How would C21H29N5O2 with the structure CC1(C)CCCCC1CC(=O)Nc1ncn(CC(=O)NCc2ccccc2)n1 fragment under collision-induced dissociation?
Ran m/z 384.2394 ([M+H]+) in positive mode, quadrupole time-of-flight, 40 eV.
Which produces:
m=91.055 i=100 [C7H7+]
m=109.102 i=3 [C8H13+]
m=111.118 i=3 [C8H15+]
m=154.073 i=3 [C5H8N5O+]
m=232.120 i=72 [C11H14N5O+]
m=256.120 i=9 [C13H14N5O+]
m=366.230 i=4 [C21H28N5O+]
m=384.240 i=9 [C21H30N5O2+]
CCS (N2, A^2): 212.3
